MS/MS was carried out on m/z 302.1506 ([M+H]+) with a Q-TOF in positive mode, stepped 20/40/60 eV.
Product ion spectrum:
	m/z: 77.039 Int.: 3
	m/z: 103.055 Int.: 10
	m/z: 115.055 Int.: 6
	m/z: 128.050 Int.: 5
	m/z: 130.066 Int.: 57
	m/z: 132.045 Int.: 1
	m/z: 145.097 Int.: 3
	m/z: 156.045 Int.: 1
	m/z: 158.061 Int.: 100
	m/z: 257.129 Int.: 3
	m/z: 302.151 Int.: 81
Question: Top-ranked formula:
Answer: C16H19N3O3
Question: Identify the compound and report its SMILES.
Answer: NC(=O)C1(O)CCCN(Cc2cc3ccccc3[nH]c2=O)C1
